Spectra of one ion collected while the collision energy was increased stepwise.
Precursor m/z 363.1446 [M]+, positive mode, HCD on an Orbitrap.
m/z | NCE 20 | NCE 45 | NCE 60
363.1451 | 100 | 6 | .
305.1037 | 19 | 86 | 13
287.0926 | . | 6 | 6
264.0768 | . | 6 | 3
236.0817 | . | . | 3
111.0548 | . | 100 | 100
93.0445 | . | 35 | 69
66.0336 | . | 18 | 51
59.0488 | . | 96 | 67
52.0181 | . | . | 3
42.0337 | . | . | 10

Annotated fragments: 305.1037 C17H13N4O2+; 93.0445 C5H5N2+; 59.0488 C3H7O+. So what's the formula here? C20H19N4O3+. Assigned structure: c1cccc2c1C(=O)c1c([n+](Cc3cnccn3)c(C)n1CCOC)C2=O. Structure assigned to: Sepantronium.
